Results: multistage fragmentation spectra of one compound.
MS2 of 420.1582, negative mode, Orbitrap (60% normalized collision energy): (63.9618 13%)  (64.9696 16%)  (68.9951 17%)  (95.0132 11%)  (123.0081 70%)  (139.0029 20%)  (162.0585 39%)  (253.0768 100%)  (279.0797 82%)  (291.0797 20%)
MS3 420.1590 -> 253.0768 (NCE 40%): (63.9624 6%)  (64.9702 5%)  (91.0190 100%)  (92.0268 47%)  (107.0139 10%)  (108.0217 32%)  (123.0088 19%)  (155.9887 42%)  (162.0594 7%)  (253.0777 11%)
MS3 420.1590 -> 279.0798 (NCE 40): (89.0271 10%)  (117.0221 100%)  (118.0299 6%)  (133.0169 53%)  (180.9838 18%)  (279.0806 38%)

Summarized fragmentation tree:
C20H26N3O5S- -(C7H11NO2)-> C13H15N2O3S-
Ionized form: [M-H]-. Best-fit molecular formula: C20H27N3O5S. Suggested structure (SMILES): CCc1noc(NC(C)=O)c1-c1ccc(OC)c(S(=O)(=O)N2CCC(C)CC2)c1. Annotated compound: N-(3-ETHYL-4-{4-METHOXY-3-[(4-METHYLPIPERIDIN-1-YL)SULFONYL]PHENYL}-1,2-OXAZOL-5-YL)ACETAMIDE.
